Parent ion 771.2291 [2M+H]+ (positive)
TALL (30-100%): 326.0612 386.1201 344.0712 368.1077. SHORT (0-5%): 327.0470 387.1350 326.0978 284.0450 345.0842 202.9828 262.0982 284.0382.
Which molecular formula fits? C16H20FN3O5S
Annotated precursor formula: C32H41F2N6O10S2+
Proposed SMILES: C1CC2C(CN1S(=O)(=O)c1ccc(C(=O)O)cc1F)NC(=O)N2C(C)C
MS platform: Bruker timsTOF Pro 2
Collision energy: 60 eV
Collision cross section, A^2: 269.7
